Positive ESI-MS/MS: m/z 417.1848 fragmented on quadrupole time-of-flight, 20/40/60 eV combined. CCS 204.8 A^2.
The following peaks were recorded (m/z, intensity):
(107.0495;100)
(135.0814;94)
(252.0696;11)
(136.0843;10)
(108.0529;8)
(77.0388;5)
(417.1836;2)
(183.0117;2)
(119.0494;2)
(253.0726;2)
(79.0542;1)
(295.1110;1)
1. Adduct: [M+H]+
2. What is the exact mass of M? 416.1770
3. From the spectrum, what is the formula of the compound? C22H28N2O4S
4. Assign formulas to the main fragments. 252.0696 C12H14NO3S+; 135.0814 C9H11O+; 107.0495 C7H7O+; 77.0388 C6H5+
5. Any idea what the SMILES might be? CCOc1ccc(CN(C)C(=O)c2cc(S(=O)(=O)N3CCCC3)ccc2C)cc1
